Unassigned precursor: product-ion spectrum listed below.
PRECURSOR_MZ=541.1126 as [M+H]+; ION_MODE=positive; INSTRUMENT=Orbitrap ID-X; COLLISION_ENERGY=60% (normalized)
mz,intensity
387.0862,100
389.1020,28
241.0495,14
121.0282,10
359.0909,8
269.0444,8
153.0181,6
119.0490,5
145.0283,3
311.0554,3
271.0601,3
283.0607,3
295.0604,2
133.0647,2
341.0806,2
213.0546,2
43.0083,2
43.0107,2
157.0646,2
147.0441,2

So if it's [M+H]+, the molecule itself is 541.1126 - 1.0073 = 540.1053 Da.
5 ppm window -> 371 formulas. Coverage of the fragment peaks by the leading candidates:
C16H14F6N10O5 +0.1 ppm, 98%
C20H18F2N6O10 +0.1 ppm, 98%
C28H22F2O7S -0.2 ppm, 98%
C30H20O10 -0.6 ppm, 98%
Parsimony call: C30H20O10 (-0.6 ppm, RDBE 21) beats C16H14F6N10O5, which covers the fragments equally but needs more heteroatom kinds.
Explained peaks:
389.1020 C23H17O6+, loss of C7H4O4
387.0862 C23H15O6+, loss of C7H6O4
359.0909 C22H15O5+, loss of C8H6O5
241.0495 C14H9O4+, loss of C16H12O6
121.0282 C7H5O2+, loss of C23H16O8
Putative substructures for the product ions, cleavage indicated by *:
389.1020 *C(c1ccc(O)cc1)C(*)c1c(O)cc(O)c2c(=O)cc(-c3ccc(O)cc3)oc12
387.0862 *C(c1ccc(O)cc1)C(*)c1c(O)cc(O)c2c(=O)cc(-c3ccc(O)cc3)oc12
121.0282 *OC(*)c1ccc(O)cc1
What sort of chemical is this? Biflavonoids and polyflavonoids
Reported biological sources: Garcinia multiflora, Garcinia macrophylla, Garcinia brasiliensis, among others
The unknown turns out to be Volkensiflavone; its formula is C30H20O10 and its SMILES is O=C1c2c(O)cc(O)cc2OC(c2ccc(O)cc2)C1c1c(O)cc(O)c2c(=O)cc(-c3ccc(O)cc3)oc12.
